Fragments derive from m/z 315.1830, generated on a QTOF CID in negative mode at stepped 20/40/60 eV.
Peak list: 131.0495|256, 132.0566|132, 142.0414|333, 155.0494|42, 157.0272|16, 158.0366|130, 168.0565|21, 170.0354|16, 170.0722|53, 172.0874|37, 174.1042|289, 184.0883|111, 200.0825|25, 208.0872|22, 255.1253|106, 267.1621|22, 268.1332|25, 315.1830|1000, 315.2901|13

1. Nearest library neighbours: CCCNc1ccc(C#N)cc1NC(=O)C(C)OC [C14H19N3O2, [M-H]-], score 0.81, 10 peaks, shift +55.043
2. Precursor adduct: [M-H]-
3. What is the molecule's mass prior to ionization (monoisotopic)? 316.1899
4. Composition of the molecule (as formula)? C17H24N4O2
5. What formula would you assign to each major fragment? 255.1253 C14H15N4O-; 184.0883 C11H10N3-; 174.1042 C10H12N3-; 172.0874 C10H10N3-; 170.0722 C10H8N3-; 158.0366 C8H4N3O-; 142.0414 C8H4N3-; 132.0566 C7H6N3-
6. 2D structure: CCCNc1ccc(C#N)cc1NC(=O)C1CN(CC)CCO1
7. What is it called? N-[5-cyano-2-(propylamino)phenyl]-4-ethylmorpholine-2-carboxamide
